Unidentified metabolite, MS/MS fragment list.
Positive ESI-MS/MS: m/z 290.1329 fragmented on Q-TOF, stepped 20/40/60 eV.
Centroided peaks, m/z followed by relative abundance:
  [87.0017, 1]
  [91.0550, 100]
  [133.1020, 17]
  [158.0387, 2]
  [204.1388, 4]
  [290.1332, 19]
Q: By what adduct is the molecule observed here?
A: [M+H]+
Q: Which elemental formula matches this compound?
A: C15H19N3OS
Q: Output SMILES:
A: CCC(Cc1ccccc1)N(CC)C(=O)c1cnns1
